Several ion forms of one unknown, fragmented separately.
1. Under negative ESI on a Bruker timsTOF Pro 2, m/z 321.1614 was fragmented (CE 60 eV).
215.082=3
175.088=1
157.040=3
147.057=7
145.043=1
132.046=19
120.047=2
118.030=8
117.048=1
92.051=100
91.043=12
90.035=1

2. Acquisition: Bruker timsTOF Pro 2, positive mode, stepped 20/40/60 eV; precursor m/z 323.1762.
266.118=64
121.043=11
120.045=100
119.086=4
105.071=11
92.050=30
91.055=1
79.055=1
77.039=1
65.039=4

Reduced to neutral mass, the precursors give 322.1687 from 321.1614 as [M-H]-, 322.1689 from 323.1762 as [M+H]+.
From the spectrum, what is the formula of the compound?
C20H22N2O2
Main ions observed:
from the [M+H]+ precursor, 266.118 C17H16NO2+; 120.045 C7H6NO+; 119.086 C9H11+; 105.071 C8H9+; 92.050 C6H6N+
Can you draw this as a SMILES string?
Cc1ccc(CCC(=O)Nc2ccc(C(=O)NC3CC3)cc2)cc1
Name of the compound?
N-cyclopropyl-4-[3-(4-methylphenyl)propanamido]benzamide
